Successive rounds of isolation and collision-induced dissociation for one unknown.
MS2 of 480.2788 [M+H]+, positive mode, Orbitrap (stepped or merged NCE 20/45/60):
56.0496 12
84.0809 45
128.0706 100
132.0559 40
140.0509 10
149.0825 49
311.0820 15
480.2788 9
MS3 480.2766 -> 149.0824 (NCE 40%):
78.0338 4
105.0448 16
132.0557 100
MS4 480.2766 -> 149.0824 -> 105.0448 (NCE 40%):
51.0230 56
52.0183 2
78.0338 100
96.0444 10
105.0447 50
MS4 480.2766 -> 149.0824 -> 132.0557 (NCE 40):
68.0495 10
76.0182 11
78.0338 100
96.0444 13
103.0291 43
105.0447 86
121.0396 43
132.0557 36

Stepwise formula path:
C27H35FN5O2+ -(C20H26FNO2)-> C7H9N4+ -(CH4N2)-> C6H5N2+
C27H35FN5O2+ -(C20H26FNO2)-> C7H9N4+ -(H3N)-> C7H6N3+
FORMULA: C27H34FN5O2
SMILES: N(Cc1nc2ncccc2[nH]1)C(=O)C1CCC2C3CCC4N(C)C(=O)C(F)=CC4(C)C3CCC12C
